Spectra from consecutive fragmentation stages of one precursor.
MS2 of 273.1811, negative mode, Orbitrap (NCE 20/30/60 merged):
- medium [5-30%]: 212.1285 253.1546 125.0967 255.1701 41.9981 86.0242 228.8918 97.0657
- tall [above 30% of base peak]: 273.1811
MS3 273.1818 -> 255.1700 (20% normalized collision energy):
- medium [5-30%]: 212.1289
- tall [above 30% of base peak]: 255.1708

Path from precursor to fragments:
C13H25N2O4- -(H2O)-> C13H23N2O3-
Q: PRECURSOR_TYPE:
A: [M-H]-
Q: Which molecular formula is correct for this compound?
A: C13H26N2O4
Q: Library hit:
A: Adelmidrol
Q: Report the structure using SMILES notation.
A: O=C(CCCCCCCC(=O)NCCO)NCCO
